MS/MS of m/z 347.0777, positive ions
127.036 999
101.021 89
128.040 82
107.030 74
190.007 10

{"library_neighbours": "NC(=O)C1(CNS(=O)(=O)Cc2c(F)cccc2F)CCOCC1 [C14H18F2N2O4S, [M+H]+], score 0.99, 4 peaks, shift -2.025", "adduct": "[M+H]+", "neutral_mass": "346.0700", "formula": "C16H12F2N4OS", "fragments": "127.036 C7H5F2+", "smiles": "CN(Cc1ccc(F)cc1F)C(=O)c1csc(-c2cnccn2)n1", "instrument": "Bruker timsTOF Pro 2", "collision_energy": "60 eV", "ccs": "176.0"}
